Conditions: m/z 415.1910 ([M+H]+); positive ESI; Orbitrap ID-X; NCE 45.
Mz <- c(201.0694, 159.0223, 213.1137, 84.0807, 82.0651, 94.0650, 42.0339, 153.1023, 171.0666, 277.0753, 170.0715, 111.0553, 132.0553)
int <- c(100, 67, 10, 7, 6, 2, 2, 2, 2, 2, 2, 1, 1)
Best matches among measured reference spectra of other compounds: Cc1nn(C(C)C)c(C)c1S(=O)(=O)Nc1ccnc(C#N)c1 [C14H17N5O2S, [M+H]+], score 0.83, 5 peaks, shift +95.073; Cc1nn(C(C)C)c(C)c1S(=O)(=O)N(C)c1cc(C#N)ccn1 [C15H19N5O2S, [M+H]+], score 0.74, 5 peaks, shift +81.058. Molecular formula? C20H26N6O2S. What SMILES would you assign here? Cc1nn(C(C)C)c(C)c1S(=O)(=O)N1CCC2CN(c3ccc(C#N)cn3)CC21.
